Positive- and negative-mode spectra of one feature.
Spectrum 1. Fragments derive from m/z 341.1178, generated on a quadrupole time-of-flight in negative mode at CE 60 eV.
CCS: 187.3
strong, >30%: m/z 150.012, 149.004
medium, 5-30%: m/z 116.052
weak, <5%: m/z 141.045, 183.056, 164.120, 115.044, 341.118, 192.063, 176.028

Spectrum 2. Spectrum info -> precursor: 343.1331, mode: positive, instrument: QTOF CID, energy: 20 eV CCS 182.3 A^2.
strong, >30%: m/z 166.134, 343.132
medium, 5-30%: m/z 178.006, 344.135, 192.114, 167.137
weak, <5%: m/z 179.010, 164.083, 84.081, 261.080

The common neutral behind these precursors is 342.1251 from 341.1178 as [M-H]-; 342.1258 from 343.1331 as [M+H]+.
What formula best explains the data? C18H19ClN4O
Which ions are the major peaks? from the [M-H]- precursor, 164.120 C9H14N3-; 150.012 C8H5ClN-; 149.004 C8H4ClN-; 116.052 C8H6N-; 115.044 C8H5N-
Identify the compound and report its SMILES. Cn1cc(C2CCN(C(=O)c3[nH]c4ccccc4c3Cl)CC2)cn1
